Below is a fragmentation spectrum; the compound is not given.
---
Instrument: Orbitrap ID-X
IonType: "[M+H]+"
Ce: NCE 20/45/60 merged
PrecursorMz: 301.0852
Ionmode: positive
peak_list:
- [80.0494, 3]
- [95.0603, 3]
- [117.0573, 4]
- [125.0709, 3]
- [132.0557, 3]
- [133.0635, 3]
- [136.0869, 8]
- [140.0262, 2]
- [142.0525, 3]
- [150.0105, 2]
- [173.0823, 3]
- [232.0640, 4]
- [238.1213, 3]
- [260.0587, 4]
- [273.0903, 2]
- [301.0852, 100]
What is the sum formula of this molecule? C15H13ClN4O
Canonical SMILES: Cc1cc(C)n(-c2nccnc2Oc2ccc(Cl)cc2)n1
